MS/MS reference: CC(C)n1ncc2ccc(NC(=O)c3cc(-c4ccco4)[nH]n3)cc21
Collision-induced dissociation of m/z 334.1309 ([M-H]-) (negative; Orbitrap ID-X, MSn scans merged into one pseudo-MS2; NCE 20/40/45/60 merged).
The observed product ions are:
M (5-30%)	41.0031 41.9983 [CNO-] 50.0034 [C3N-] 64.0191 65.0142 [C3HN2-] 74.0036 79.0189 92.0140 105.0458 [C6H5N2-] 141.1033
S (above 30% of base peak)	133.0405 [C7H5N2O-] 334.1310 [C18H16N5O2-]
